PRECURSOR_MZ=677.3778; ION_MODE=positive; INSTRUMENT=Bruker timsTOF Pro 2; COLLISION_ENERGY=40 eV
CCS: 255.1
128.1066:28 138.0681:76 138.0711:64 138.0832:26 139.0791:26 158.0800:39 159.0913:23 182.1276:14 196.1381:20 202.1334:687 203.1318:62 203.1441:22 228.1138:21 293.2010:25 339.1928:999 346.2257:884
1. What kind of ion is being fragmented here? [2M+H]+
2. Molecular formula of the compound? C18H22N6O
3. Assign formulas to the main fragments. 339.1928 C18H23N6O+; 202.1334 C12H16N3+; 138.0681 C6H8N3O+
4. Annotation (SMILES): Cc1n[nH]c(C)c1NC(=O)N1CCC(c2c[nH]c3ncccc23)CC1
5. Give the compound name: N-(3,5-dimethyl-1H-pyrazol-4-yl)-4-{1H-pyrrolo[2,3-b]pyridin-3-yl}piperidine-1-carboxamide
